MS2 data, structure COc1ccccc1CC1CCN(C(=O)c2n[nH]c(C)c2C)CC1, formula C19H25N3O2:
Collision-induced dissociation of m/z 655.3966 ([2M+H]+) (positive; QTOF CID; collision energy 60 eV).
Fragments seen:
BEGIN PEAKS
123.057 / 1.00 <C6H7N2O+>
206.154 / 0.08 <C13H20NO+>
125.071 / 0.05 <C6H9N2O+>
END PEAKS
Ion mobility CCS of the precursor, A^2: 263.8
